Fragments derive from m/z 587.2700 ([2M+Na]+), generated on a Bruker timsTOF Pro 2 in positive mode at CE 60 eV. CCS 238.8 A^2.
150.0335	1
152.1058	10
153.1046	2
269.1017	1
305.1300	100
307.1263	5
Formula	C14H22N2O2S
Groups	alcohol, urea, thiophene
Smiles	c1cc(C)c(CNC(=O)NC2CCCCC2CO)s1
